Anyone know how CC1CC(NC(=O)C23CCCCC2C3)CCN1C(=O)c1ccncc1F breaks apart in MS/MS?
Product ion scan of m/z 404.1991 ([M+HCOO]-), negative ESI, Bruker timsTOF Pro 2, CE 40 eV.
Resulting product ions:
358.194 100
261.160 10
233.165 16
219.095 9
164.109 6
146.050 4
138.091 38
96.026 34
CCS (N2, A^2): 200.0
